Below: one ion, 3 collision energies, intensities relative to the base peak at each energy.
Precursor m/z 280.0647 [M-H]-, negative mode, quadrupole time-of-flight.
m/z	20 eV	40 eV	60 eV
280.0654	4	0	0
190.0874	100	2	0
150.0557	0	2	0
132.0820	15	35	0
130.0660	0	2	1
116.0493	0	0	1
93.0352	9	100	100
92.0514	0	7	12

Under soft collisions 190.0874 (C11H12NO2-) leads; under hard collisions 93.0352 (C6H5O-) leads.
FORMULA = C13H15NO4S
SMILES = O=C(COc1ccccc1)NC1(C(=O)O)CCSC1
